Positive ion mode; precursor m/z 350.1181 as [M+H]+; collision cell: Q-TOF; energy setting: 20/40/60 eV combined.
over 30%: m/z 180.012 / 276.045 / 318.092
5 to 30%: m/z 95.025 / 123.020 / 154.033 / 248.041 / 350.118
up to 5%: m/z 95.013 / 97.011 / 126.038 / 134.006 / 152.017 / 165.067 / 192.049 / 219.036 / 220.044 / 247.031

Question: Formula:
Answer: C16H19N3O4S
Question: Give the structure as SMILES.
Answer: CCCn1nc(C(=O)Nc2sc(C)c(C)c2C(=O)OC)ccc1=O
